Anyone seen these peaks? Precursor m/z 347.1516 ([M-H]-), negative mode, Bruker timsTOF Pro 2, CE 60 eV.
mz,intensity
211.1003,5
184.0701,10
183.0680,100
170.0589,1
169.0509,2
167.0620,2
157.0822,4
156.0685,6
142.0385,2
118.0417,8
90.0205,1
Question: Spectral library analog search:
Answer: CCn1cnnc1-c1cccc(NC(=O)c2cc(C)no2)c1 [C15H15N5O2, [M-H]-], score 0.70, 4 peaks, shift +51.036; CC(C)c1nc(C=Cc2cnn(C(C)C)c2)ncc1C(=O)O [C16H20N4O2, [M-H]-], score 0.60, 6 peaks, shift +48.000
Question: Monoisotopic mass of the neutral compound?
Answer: 348.1586
Question: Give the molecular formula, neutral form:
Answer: C20H20N4O2
Question: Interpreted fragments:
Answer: 211.1003 C12H11N4-, 183.0680 C10H7N4-, 156.0685 C10H8N2-
Question: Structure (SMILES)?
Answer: CC(C)c1nc(C=Cc2cnn(Cc3ccccc3)c2)ncc1C(=O)O
